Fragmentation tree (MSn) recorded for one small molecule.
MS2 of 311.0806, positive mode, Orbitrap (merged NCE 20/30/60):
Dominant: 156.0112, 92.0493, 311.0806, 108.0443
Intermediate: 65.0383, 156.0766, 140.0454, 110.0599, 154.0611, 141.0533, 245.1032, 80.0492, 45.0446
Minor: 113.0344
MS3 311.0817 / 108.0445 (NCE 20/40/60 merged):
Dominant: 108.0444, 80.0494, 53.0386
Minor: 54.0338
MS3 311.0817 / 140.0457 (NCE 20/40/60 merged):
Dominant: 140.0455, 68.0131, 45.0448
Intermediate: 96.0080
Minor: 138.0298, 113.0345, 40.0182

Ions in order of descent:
C12H15N4O4S+, minus C7H9NO2S gives C5H6N3O2+
Adduct: [M+H]+
Formula: C12H14N4O4S
Name: Sulfadoxine
Smiles: COc1ncnc(NS(=O)(=O)c2ccc(N)cc2)c1OC
